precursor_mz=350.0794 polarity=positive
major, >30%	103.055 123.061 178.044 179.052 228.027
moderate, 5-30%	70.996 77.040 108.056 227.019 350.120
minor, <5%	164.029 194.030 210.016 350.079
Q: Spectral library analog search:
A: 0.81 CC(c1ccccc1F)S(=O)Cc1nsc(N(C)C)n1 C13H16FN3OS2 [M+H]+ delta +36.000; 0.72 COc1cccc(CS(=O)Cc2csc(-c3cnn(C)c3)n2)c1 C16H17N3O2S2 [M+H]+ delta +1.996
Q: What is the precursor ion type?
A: [M+H]+
Q: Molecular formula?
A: C16H16FN3OS2
Q: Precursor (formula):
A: C16H17FN3OS2+
Q: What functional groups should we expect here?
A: benzene ring, pyrazole, thiazole, aryl fluoride
Q: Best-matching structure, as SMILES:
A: CC(c1ccccc1F)S(=O)Cc1csc(-c2cnn(C)c2)n1
Q: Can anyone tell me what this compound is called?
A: 4-{[1-(2-fluorophenyl)ethanesulfinyl]methyl}-2-(1-methyl-1H-pyrazol-4-yl)-1,3-thiazole
Q: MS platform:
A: Bruker timsTOF Pro 2
Q: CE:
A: 20/40/60 eV combined
Q: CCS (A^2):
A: 170.5
